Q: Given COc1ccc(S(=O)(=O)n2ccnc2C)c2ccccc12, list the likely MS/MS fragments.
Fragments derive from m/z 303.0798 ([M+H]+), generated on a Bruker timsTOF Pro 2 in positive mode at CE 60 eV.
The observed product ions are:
[(77.0384 7)[C6H5+] (91.0545 10) (101.0385 5) (102.0465 13) (114.0467 100)[C9H6+] (117.0702 7)[C9H9+] (127.0545 74)[C10H7+] (130.0418 30) (142.0415 36)[C10H6O+] (145.0653 29)[C10H9O+] (157.0652 8)[C11H9O+] (173.0602 7)]
CCS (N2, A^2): 164.3
